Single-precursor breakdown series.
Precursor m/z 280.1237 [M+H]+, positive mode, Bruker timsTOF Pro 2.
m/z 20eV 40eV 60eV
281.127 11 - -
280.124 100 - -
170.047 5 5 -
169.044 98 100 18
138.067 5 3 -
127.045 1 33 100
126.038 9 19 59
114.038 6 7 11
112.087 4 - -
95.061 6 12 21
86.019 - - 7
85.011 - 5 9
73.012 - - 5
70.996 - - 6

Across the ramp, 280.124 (C12H18N5OS+) is the base peak at the low end and 127.045 (C6H9NS+) at the high end.
{"formula": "C12H17N5OS", "smiles": "Cc1nc(C)c(CNC(=O)NCc2cnn(C)c2)s1"}
